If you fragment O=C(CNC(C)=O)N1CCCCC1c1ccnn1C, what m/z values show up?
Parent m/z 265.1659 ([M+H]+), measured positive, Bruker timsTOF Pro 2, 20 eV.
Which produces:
83.061|3 84.081|4 95.061|3 97.077|5 100.040|7 149.108|57 166.134|93 176.119|6 223.156|100 247.156|3 265.166|55
CCS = 157.7
